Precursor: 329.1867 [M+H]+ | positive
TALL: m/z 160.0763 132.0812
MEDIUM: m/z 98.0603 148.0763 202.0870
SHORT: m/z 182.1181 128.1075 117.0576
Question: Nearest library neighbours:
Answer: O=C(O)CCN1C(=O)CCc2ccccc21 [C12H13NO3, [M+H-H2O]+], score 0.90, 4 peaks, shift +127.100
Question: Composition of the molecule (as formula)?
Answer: C19H24N2O3
Question: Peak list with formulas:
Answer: 202.0870 C12H12NO2+, 182.1181 C10H16NO2+, 160.0763 C10H10NO+, 148.0763 C9H10NO+, 132.0812 C9H10N+, 98.0603 C5H8NO+
Question: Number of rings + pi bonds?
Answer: 9
Question: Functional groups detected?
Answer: amide; lactam; benzene ring; morpholine
Question: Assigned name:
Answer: 1-[3-(3-cyclopropylmorpholin-4-yl)-3-oxopropyl]-1,2,3,4-tetrahydroquinolin-2-one
Question: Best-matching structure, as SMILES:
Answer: C1(C2COCCN2C(=O)CCN2C(=O)CCc3ccccc32)CC1
Question: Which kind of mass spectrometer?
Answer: Bruker timsTOF Pro 2
Question: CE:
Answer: 40 eV
Question: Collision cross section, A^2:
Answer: 180.5
